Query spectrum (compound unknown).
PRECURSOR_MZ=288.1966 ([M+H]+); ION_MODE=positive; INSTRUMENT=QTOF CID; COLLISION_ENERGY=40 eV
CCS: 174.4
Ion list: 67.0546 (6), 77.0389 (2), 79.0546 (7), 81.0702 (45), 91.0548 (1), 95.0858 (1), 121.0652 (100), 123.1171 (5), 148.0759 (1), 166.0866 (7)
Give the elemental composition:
C18H25NO2
Report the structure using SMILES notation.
COc1ccc(CC(=O)NC(C)C2CC3CCC2C3)cc1
What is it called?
N-(1-{bicyclo[2.2.1]heptan-2-yl}ethyl)-2-(4-methoxyphenyl)acetamide
